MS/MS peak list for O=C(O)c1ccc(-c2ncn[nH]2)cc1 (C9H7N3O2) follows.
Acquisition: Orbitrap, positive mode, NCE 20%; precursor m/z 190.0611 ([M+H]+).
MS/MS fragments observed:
5-30% | 146.0713 [C8H8N3+]
30-100% | 190.0611 [C9H8N3O2+]
